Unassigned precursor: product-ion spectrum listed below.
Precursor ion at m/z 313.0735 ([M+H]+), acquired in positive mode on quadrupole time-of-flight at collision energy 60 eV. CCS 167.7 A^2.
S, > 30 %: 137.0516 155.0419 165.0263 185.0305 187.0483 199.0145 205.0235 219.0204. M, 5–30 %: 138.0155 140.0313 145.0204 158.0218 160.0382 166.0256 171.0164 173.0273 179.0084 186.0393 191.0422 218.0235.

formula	C13H11F3N4S
smiles	Cc1cc(C(F)(F)F)c(C#N)c(SCCn2ccnc2)n1
